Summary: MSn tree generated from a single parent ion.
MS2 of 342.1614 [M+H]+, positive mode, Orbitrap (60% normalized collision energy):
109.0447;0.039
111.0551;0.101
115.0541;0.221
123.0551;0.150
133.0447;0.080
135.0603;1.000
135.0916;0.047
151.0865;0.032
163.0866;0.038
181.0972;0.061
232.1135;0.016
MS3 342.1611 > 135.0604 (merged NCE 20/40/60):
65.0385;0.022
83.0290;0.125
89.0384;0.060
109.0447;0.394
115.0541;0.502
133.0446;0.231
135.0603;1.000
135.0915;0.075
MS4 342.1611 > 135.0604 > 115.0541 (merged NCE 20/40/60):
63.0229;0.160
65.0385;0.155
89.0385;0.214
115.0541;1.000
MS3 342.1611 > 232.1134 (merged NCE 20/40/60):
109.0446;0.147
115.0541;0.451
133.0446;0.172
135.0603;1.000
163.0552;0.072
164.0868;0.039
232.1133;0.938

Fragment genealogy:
C19H21FN3O2+ -(C10H13N3O2)-> C9H8F+ -(FH)-> C9H7+
C19H21FN3O2+ -(C5H6N2O)-> C14H15FNO+
1. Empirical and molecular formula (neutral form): C19H20FN3O2
2. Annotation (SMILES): Cc1ccc(=O)n(CC2CN(C(=O)C3(c4ccc(F)cc4)CC3)C2)n1
